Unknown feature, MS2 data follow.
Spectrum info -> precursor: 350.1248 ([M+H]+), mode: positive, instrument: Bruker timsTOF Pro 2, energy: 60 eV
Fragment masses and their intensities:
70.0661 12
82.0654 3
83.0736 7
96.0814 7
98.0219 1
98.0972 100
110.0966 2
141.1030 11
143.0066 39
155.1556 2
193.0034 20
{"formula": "C15H19ClF3N3O", "groups": "tertiary amine; urea; benzene ring; piperidine; trifluoromethyl; aryl chloride", "smiles": "CN1CCC(NC(=O)NC(c2ccc(Cl)cc2)C(F)(F)F)CC1"}
